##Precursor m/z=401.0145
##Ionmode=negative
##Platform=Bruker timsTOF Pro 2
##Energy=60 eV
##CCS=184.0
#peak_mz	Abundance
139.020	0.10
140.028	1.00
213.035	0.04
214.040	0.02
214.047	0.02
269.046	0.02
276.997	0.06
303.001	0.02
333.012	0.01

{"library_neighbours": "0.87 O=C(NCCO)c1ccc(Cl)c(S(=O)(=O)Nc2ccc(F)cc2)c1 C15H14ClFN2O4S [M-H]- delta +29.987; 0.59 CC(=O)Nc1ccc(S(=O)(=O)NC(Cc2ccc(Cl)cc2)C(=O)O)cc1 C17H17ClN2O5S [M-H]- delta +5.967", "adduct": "[M-H]-", "formula": "C16H16Cl2N2O4S", "smiles": "Cc1ccc(NS(=O)(=O)c2cc(C(=O)NCCO)ccc2Cl)cc1Cl"}
